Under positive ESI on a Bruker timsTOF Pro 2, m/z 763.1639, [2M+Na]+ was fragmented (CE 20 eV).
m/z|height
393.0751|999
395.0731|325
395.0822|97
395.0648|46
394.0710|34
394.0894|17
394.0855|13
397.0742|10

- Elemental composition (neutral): C15H19ClN4O3S
- Can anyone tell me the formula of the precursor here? C30H38Cl2N8NaO6S2+
